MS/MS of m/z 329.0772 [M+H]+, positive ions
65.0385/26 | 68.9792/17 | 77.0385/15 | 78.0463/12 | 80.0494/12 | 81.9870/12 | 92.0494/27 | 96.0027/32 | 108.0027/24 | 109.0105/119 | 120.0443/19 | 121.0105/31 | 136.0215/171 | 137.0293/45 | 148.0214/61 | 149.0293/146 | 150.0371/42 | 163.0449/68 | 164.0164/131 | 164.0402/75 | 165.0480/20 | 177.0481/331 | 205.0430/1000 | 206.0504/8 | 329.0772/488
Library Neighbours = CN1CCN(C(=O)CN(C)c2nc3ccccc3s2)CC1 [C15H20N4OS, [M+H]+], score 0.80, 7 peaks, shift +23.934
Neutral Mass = 328.0704
Formula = C17H16N2OS2
Groups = amide, thioether, benzene ring, thiazole
Smiles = Cc1ccc(SCC(=O)Nc2ccc3nc(C)sc3c2)cc1
Instrument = Orbitrap ID-X, MSn scans merged into one pseudo-MS2
Collision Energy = stepped or merged NCE 20/40/45/60
